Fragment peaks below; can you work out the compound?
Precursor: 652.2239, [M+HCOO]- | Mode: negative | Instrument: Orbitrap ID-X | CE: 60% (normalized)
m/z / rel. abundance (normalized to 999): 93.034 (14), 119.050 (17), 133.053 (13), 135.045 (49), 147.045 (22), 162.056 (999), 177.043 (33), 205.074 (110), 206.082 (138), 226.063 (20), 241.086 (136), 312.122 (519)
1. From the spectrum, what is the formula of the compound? C29H37NO13
2. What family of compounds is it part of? Benzylisoquinolines
3. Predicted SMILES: CC(=O)N1CCc2ccc(O)c(OC3OC(COC4OCC(O)(CO)C4O)C(O)C(O)C3O)c2C1Cc1ccc(O)cc1
